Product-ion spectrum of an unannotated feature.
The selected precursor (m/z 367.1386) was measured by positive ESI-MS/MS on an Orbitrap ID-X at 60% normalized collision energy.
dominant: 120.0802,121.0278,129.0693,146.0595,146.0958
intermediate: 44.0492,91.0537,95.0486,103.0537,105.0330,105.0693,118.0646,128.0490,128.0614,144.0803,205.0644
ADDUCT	[M+H]+
FORMULA	C19H18N4O4
SMILES	CC(C(=O)NC(Cc1ccccc1)C(=O)O)n1nnc2ccccc2c1=O
